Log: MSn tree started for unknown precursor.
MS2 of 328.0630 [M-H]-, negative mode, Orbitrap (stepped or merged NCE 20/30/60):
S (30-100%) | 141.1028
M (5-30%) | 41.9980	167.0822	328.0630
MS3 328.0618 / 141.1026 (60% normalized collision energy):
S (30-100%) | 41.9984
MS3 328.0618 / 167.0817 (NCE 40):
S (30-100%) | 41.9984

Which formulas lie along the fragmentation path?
C14H16Cl2N3O2-, minus C7H3Cl2NO gives C7H13N2O-
C14H16Cl2N3O2-, minus C6H5Cl2N gives C8H11N2O2-
formula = C14H17Cl2N3O2
smiles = O=C(NNC(=O)C1CCCCC1)Nc1ccc(Cl)c(Cl)c1
